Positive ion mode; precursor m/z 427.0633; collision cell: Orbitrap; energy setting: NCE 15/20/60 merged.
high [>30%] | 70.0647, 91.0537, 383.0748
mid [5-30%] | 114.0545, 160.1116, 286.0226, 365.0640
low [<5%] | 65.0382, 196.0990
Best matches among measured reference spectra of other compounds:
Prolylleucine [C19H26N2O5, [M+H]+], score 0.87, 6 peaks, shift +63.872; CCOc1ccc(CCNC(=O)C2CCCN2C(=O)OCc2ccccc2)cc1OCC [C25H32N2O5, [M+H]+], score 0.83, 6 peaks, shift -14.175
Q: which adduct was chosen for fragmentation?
[M+H]+
Neutral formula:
C21H19BrN2O3
Can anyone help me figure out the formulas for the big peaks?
383.0748 C20H20BrN2O+; 160.1116 C11H14N+; 114.0545 C5H8NO2+; 91.0537 C7H7+; 70.0647 C4H8N+
In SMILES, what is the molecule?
O=C(c1c[nH]c2ccc(Br)cc12)C1CCCN1C(=O)OCc1ccccc1
